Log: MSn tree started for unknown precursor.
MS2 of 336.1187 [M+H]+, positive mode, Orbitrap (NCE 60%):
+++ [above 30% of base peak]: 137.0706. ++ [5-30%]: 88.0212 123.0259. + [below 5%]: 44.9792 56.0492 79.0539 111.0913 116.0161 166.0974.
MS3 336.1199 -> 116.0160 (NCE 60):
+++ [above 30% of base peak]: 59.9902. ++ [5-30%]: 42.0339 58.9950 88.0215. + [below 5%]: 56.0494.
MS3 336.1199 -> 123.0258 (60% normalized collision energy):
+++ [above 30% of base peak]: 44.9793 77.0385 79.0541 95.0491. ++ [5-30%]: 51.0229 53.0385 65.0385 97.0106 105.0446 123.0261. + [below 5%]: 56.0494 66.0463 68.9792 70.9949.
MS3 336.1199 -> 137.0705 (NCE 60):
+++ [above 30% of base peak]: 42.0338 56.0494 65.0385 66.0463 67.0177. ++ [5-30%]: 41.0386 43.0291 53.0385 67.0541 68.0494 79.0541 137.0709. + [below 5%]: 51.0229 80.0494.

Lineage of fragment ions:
C16H22N3OS2+ -(C12H16N2S)-> C4H6NOS+
C16H22N3OS2+ -(C9H15N3OS)-> C7H7S+
C16H22N3OS2+ -(C9H13NS2)-> C7H9N2O+
What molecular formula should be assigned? C16H21N3OS2
2D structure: Cc1nn(C)c(C)c1C(=O)N1CCSC(c2cccs2)CC1
